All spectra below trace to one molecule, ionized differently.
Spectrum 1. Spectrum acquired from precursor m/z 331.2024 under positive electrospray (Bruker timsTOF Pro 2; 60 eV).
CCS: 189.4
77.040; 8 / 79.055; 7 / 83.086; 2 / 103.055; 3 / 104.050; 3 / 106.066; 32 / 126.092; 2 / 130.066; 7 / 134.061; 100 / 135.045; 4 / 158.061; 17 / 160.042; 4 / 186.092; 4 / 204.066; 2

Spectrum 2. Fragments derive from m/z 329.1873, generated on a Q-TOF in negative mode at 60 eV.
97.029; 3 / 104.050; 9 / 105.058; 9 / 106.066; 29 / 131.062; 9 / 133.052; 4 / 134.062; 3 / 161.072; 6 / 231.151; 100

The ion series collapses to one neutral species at 330.1951 from 331.2024 as [M+H]+; 330.1946 from 329.1873 as [M-H]-.
From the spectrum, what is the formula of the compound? C19H26N2O3
Peak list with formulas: from the [M+H]+ precursor, 158.061 C10H8NO+, 134.061 C8H8NO+, 106.066 C7H8N+, 79.055 C6H7+, 77.040 C6H5+
Tentative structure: Cc1cc(C(=O)N2CCC(C)CC2)ccc1NC(=O)C1(O)CCC1
